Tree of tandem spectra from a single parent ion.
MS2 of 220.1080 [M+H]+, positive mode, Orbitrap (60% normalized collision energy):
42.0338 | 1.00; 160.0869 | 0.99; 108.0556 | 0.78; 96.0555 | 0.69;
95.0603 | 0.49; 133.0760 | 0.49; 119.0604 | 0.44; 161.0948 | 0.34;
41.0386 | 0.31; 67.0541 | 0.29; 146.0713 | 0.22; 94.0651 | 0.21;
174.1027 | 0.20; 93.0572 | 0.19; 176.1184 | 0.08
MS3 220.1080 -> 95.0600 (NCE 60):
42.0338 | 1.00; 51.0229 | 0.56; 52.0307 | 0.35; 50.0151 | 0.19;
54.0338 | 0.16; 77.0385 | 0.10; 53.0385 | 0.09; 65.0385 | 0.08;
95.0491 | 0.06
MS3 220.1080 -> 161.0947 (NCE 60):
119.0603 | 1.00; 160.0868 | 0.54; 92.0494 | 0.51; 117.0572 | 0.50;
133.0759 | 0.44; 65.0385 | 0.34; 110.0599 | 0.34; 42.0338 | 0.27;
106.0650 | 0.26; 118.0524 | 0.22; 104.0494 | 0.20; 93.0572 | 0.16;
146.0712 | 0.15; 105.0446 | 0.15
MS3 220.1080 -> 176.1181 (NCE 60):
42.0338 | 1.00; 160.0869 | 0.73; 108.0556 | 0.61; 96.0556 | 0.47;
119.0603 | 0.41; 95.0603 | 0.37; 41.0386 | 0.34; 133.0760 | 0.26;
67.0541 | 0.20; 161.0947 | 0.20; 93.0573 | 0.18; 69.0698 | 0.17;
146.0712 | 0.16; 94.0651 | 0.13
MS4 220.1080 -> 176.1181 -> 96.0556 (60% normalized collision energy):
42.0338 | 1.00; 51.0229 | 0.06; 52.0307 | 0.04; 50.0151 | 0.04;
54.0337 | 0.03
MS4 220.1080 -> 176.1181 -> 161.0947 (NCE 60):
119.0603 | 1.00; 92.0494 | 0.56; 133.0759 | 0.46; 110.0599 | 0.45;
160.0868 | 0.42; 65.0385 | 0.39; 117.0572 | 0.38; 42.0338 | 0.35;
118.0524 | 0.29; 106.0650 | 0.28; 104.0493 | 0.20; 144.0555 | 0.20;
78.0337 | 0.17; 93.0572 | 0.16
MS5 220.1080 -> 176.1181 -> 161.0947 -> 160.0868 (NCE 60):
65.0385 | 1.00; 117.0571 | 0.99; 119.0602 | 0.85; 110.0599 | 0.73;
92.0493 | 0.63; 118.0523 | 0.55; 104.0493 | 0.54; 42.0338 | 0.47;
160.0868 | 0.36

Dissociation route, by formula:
C11H14N3O2+ -(C2H3O2)-> C9H11N3+
C11H14N3O2+ -(CO2)-> C10H14N3+ -(CH3)-> C9H11N3+ -(H)-> C9H10N3+
FORMULA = C11H13N3O2
SMILES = Cc1cc(C(=O)O)c(C)n1-c1cnn(C)c1
